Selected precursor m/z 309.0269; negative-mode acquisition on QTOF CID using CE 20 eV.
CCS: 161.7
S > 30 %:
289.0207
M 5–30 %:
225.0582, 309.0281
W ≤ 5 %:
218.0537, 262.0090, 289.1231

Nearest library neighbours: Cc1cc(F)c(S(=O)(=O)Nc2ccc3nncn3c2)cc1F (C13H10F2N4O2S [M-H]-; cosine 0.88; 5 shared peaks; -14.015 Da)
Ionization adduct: [M-H]-
Candidate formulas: C13H12FN2O2PS (+0.2 ppm), C12H8F2N4O2S (+1.8 ppm), C10H13F2N2O3PS (-3.5 ppm), C10H7F5N4S (+9.7 ppm); 86 CHNOPSFCl formulas within 10 ppm
Q: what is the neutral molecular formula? C12H8F2N4O2S
Precursor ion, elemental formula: C12H7F2N4O2S-
Connectivity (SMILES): c1cc(S(=O)(=O)Nc2ccc3nncn3c2)c(F)cc1F
